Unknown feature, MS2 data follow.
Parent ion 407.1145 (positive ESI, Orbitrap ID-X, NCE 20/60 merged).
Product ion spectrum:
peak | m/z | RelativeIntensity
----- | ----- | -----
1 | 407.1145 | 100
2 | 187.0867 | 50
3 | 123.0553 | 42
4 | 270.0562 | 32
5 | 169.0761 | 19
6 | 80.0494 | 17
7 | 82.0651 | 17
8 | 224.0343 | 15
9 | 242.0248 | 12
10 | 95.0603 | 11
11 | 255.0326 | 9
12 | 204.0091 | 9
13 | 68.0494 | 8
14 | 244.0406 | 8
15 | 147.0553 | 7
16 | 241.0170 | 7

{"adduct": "[M+H]+", "precursor_ion": "C19H18F3N4OS+", "formula": "C19H17F3N4OS", "smiles": "NC(=O)c1cnccc1N1CCC(c2nc3cc(C(F)(F)F)ccc3s2)CC1"}
